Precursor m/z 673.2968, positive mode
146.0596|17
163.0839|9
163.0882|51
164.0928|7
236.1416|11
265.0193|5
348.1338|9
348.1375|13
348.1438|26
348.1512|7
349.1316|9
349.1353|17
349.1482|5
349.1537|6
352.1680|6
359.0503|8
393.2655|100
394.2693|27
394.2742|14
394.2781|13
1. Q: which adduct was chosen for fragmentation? [2M+Na]+
2. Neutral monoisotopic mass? 325.1539
3. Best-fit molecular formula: C17H19N5O2
4. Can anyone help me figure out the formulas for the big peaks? 348.1438 C17H19N5NaO2+
5. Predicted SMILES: C=CC(O)C(=O)N1CCC(c2nccc(-c3cncnc3)n2)CC1
6. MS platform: Bruker timsTOF Pro 2
7. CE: stepped 20/40/60 eV
8. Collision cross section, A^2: 250.3
